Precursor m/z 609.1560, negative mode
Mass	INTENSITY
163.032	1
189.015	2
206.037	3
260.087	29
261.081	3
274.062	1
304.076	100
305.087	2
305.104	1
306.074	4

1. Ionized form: [2M-H]-
2. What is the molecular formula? C16H16ClNO3
3. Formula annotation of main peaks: 260.087 C15H15ClNO-, 206.037 C11H9ClNO-
4. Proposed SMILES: O=C(O)C1CCN(C(=O)C2C3Cc4c(Cl)cccc4C32)C1
5. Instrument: Bruker timsTOF Pro 2
6. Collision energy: 40 eV
7. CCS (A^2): 237.3
